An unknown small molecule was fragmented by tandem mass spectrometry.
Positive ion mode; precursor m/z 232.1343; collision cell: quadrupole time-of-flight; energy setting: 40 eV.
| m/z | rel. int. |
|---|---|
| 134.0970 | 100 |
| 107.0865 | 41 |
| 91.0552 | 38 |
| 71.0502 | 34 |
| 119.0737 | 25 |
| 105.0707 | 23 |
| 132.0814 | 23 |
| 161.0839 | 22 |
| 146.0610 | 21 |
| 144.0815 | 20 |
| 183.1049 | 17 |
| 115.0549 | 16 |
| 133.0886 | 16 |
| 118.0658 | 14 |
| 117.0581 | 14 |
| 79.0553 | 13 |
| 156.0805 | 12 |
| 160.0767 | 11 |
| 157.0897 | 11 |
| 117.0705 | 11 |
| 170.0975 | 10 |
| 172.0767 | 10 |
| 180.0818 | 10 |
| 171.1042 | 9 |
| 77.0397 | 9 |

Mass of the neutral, [M+H-H2O]+ basis: 232.1343 + 17.0033 = 249.1376 Da
Even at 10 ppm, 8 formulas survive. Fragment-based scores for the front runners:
C11H20FNO4 -0.2 ppm, 23%
C14H19NO3 +4.4 ppm, 98%
C8H20N5O2P +8.5 ppm, 92%
C8H20N5O2P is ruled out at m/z 183.1049, a fragment that C14H19NO3 explains as C13H13N+.
The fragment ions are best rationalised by C14H19NO3 (delta +4.4 ppm, RDBE 6).
Assigned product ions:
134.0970 C9H12N+, loss of C5H6O2
119.0737 C8H9N+, loss of C6H9O2
107.0865 C8H11+, loss of C6H7NO2
91.0552 C7H7+, loss of C7H11NO2; benzyl/tropylium
71.0502 C4H7O+, loss of C10H11NO
Portions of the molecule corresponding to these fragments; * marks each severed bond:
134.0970 *Cc1cc(N*)c(C)cc1C
119.0737 *Nc1cc(*)c(C)cc1C
107.0865 *c1cc(*)c(C)cc1C
71.0502 *C1CCCO1
Our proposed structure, C(O)c1cc(NC(=O)C2CCCO2)c(C)cc1C, matches the formula C14H19NO3.
